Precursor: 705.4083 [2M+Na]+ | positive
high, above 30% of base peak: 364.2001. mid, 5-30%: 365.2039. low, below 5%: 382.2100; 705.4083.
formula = C20H27N3O2
fragments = 364.2001 C20H27N3NaO2+
instrument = Bruker timsTOF Pro 2
collision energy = 20 eV
ccs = 273.8
